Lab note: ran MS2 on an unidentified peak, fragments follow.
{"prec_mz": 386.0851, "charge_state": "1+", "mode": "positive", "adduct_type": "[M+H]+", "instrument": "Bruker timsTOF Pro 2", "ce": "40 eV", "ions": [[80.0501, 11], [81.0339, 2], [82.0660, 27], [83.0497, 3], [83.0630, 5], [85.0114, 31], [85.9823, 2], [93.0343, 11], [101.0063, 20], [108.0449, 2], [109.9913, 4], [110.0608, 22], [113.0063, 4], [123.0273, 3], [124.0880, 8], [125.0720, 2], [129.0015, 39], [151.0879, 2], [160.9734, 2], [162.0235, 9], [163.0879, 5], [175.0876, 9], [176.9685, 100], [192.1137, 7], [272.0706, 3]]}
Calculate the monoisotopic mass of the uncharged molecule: 385.0766. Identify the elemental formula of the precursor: C15H20N3O5S2+. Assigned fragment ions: 176.9685 C5H5O3S2+, 85.0114 C4H5S+, 82.0660 C5H8N+. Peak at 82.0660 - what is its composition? C5H8N+. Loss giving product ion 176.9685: C10H15N3O2. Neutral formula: C15H19N3O5S2. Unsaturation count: 8. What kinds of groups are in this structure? methoxy, sulfonamide, thiophene. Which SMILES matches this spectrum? C1(c2noc(C3CCC(CNS(=O)(=O)c4sccc4OC)O3)n2)CC1.
